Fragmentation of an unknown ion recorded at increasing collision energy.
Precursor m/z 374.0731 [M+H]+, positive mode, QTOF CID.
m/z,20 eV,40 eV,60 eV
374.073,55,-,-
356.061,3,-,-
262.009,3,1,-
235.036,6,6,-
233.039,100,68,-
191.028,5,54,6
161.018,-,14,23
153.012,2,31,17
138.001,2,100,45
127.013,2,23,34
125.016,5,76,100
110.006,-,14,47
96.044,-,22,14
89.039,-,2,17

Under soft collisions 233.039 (C11H9N2O2S+) leads; under hard collisions 125.016 (C7H6Cl+) leads.
1. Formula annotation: C18H16ClN3O2S
2. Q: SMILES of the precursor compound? n1cccc(C(=O)NCc2cccc(Cl)c2)c1SCc1cc(C)on1
